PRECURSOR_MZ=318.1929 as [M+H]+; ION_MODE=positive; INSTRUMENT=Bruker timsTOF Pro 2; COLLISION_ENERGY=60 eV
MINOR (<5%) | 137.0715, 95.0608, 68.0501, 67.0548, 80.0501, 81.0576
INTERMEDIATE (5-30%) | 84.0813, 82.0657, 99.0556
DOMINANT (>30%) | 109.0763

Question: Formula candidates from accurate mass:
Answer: C16H23N5O2 (+1.4 ppm), C13H24FN5O3 (-2.2 ppm), C15H28ClN3O2 (-4.4 ppm), C11H23F4N5O (+5.5 ppm), C13H27N5O2S (-9.2 ppm); 15 CHNOPSFCl formulas within 10 ppm
Question: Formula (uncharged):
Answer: C16H23N5O2
Question: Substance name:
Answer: 2-(1,5-dimethyl-1H-pyrazol-4-yl)-N-[(1S,2R)-2-[(1-methyl-1H-pyrazol-4-yl)oxy]cyclopentyl]acetamide
Question: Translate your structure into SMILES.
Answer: C1CC(NC(=O)Cc2cnn(C)c2C)C(Oc2cnn(C)c2)C1
